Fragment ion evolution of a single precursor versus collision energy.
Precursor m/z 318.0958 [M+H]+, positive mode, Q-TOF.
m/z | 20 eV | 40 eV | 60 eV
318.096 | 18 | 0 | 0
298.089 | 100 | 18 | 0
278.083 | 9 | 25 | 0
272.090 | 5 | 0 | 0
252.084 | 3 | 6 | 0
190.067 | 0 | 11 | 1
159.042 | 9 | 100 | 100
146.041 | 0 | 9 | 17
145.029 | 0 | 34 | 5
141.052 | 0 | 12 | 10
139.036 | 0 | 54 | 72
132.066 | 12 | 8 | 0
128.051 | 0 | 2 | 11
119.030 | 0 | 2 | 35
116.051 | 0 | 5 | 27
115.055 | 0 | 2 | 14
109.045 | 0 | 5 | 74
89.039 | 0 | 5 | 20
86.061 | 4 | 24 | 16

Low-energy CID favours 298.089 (C14H14F2NO4+), whereas high-energy CID favours 159.042 (C8H6F3+).
FRAGMENTS: 298.089 C14H14F2NO4+, 278.083 C14H13FNO4+, 159.042 C8H6F3+, 132.066 C5H10NO3+, 86.061 C4H8NO+
FORMULA: C14H14F3NO4
SMILES: O=C(O)C1CN(C(=O)Cc2ccccc2C(F)(F)F)CCO1
